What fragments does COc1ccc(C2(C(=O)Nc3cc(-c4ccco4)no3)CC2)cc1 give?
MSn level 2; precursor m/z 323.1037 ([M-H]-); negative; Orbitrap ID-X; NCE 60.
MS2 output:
30-100%: 41.9980 [CNO-], 132.0570 [C9H8O-], 157.0520, 174.0549 [C10H8NO2-], 186.0559.
